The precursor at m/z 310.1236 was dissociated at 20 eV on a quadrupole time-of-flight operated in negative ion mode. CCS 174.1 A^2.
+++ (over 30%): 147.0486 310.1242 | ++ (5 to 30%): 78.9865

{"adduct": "[M-H]-", "formula": "C14H21N3O3S", "fragments": "147.0486 C6H11O2S-; 78.9865 CH3O2S-", "name": "2-(cyclopentanesulfonyl)-N-{5H,6H,7H,8H-imidazo[1,2-a]pyridin-6-yl}acetamide", "smiles": "c12nccn1CC(NC(=O)CS(=O)(=O)C1CCCC1)CC2"}
